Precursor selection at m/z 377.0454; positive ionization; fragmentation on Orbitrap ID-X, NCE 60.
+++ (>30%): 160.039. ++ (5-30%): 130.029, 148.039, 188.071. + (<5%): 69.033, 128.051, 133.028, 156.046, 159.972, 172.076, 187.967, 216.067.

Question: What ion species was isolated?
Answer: [M+H]+
Question: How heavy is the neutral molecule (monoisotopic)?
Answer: 376.0381
Question: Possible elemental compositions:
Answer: C18H14Cl2N2O3 (-0.1 ppm), C14H18Cl2F3O2P (+2.0 ppm), C14H9FN6O4S (-2.3 ppm); 94 CHNOPSFCl formulas within 5 ppm
Question: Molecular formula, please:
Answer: C18H14Cl2N2O3
Question: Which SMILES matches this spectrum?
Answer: c1(NC(=O)CCCN2C(=O)c3ccccc3C2=O)cccc(Cl)c1Cl
